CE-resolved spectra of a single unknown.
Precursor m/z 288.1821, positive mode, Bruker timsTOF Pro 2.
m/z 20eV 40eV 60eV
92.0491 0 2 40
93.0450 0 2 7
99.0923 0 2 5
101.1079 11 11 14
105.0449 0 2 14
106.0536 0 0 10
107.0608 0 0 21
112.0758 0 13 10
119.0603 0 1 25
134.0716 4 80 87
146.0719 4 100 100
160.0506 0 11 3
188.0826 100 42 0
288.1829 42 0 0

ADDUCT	[M+NH4]+
FRAGMENTS	146.0719 C8H8N3+; 134.0716 C7H8N3+; 119.0603 C7H7N2+; 107.0608 C6H7N2+; 105.0449 C6H5N2+; 92.0491 C6H6N+
FORMULA	C15H18N4O
SMILES	Cc1cncnc1N1CCNC(c2ccc(O)cc2)C1
